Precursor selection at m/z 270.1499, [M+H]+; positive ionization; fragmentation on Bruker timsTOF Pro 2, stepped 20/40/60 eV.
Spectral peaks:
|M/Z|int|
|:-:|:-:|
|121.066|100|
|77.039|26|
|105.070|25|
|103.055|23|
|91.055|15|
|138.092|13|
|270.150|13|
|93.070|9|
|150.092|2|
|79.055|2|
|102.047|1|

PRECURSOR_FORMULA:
C17H20NO2+
Identify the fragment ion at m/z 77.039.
C6H5+
What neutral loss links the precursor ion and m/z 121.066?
C9H11NO
Fingerprint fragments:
91.055 = benzyl/tropylium, 77.039 = phenyl
Deduce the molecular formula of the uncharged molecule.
C17H19NO2
Rings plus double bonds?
9
Functional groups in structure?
amide; phenol; benzene ring
Structure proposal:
Cc1ccc(CC(=O)NCCc2ccc(O)cc2)cc1
